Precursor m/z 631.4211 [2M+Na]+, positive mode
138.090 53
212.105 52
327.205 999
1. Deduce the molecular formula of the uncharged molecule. C18H28N2O2
2. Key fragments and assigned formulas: 327.205 C18H28N2NaO2+, 212.105 C12H15NNaO+, 138.090 C8H12NO+
3. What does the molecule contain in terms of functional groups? alcohol; urea; benzene ring; piperidine
4. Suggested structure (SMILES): Cc1cccc(C(C)(C)CNC(=O)N2CCC(O)CC2C)c1
5. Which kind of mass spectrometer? Bruker timsTOF Pro 2
6. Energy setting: 60 eV
7. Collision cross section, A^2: 252.2
